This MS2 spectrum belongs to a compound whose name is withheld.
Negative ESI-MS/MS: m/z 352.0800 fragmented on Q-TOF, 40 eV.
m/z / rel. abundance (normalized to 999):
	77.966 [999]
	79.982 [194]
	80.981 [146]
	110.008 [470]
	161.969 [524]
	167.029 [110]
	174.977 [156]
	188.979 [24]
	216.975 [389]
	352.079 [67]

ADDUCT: [M-H]-
NEUTRAL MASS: 353.0868
PRECURSOR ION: C15H18N3O3S2-
FRAGMENTS: 216.975 C6H5N2O3S2-; 174.977 C5H5NO2S2-; 167.029 C7H7N2OS-; 161.969 C4H4NO2S2-; 110.008 C5H4NS-; 80.981 C4HS-; 79.982 H2NO2S-; 77.966 NO2S-
FORMULA: C15H19N3O3S2
RDBE: 8
GROUPS: sulfonamide, urea, benzene ring, thiophene
SMILES: Cc1ccc(CN(C)C(=O)NCc2ccc(S(N)(=O)=O)s2)cc1
NAME: 1-methyl-1-[(4-methylphenyl)methyl]-3-[(5-sulfamoylthiophen-2-yl)methyl]urea
